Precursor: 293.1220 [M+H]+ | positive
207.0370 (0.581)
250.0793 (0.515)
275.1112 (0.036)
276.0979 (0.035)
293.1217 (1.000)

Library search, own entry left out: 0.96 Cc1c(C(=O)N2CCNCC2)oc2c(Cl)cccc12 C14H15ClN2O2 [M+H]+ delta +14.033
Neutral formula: C14H14F2N4O
Structure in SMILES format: O=C(c1ccn(-c2c(F)cccc2F)n1)N1CCNCC1
Record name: 1-[1-(2,6-difluorophenyl)-1H-pyrazole-3-carbonyl]piperazine
Which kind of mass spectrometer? Bruker timsTOF Pro 2
CE: 20 eV
